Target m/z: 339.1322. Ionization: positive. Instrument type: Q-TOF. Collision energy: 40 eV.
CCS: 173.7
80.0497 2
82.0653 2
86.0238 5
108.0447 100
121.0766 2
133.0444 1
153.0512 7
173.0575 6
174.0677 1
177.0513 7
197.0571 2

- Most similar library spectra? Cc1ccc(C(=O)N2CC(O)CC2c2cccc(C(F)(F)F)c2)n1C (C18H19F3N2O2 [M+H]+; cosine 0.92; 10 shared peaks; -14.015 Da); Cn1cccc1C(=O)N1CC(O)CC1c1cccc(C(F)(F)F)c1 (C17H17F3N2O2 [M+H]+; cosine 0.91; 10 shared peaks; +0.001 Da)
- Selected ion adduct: [M+H]+
- Deduce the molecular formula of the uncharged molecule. C17H17F3N2O2
- Number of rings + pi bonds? 9
- Any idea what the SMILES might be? Cc1[nH]ccc1C(=O)N1CC(O)CC1c1cccc(C(F)(F)F)c1
